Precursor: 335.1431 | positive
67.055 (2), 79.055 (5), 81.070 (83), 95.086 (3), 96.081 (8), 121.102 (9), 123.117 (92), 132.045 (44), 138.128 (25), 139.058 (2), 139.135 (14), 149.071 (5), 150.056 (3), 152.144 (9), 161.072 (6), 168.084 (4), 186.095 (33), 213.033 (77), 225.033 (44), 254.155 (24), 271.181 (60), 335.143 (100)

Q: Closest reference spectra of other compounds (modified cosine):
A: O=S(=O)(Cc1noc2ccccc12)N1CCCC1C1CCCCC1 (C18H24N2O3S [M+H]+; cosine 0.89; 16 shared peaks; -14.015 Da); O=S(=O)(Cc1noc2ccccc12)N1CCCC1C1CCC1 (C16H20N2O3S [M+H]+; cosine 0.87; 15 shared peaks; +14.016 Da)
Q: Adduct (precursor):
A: [M+H]+
Q: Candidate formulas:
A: C12H25F3N2OS2 (-0.6 ppm), C17H22N2O3S (+2.1 ppm), C14H20F6O2 (-2.8 ppm), C22H19FO2 (-3.2 ppm), C14H21ClF2N4O (-4.1 ppm); 63 CHNOPSFCl formulas within 10 ppm
Q: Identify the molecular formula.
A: C17H22N2O3S
Q: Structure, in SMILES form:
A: O=S(=O)(Cc1noc2ccccc12)N1CCCC1C1CCCC1
Q: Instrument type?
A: Bruker timsTOF Pro 2
Q: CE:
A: 20 eV
Q: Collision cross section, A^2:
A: 172.5
